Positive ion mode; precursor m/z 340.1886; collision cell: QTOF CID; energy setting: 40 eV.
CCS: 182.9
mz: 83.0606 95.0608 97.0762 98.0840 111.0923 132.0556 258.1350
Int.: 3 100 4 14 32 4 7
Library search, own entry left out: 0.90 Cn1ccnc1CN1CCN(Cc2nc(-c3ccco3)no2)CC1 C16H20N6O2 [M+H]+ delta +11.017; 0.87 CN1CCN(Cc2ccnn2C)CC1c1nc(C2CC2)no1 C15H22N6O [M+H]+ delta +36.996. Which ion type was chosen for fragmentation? [M+H]+. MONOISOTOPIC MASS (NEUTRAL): 339.1808. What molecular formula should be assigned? C17H21N7O. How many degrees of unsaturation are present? 11. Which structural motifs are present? tertiary amine; pyridine; piperazine; imidazole. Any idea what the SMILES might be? Cn1ccnc1CN1CCN(Cc2nc(-c3cccnc3)no2)CC1.
